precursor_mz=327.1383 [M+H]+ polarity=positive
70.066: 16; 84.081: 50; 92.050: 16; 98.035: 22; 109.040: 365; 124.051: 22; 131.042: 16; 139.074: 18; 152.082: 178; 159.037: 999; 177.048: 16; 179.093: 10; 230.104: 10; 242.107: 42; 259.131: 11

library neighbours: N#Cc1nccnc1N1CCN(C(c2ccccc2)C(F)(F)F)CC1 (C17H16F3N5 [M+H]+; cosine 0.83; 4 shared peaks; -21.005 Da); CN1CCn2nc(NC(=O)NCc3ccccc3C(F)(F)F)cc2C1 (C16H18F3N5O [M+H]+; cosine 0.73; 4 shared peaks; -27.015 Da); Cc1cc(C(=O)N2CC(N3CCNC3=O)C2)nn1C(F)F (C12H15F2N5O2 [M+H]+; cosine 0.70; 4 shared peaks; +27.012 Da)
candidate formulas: C13H16F2N6O2 (+2.3 ppm), C12H21ClF2N4O2 (-3.3 ppm), C15H23ClN4S (-6.7 ppm), C16H23O5P (+8.3 ppm); 54 CHNOPSFCl formulas within 10 ppm
formula: C13H16F2N6O2
fragments: 159.037 C6H5F2N2O+; 152.082 C7H10N3O+; 109.040 C5H5N2O+; 84.081 C5H10N+
rdbe: 8
smiles: Cc1cc(C(=O)N2CCCCC2c2nc(=O)[nH][nH]2)nn1C(F)F
name: 5-{1-[1-(difluoromethyl)-5-methyl-1H-pyrazole-3-carbonyl]piperidin-2-yl}-2,3-dihydro-1H-1,2,4-triazol-3-one
instrument: Bruker timsTOF Pro 2
collision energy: 40 eV
ccs: 173.4
